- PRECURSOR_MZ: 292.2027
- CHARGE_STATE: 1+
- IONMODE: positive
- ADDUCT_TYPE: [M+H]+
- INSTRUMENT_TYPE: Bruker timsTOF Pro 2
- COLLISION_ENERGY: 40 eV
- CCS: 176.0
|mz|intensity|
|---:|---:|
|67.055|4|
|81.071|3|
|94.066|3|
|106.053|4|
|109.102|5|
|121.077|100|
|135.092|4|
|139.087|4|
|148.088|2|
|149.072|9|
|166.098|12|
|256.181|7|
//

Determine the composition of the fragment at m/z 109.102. C8H13+. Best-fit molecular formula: C16H25N3O2. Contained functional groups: amide, alcohol, aniline nitrogen, pyridine. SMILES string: c1cnc(C(=O)NCC2(O)CCCCCC2)cc1N(C)C.
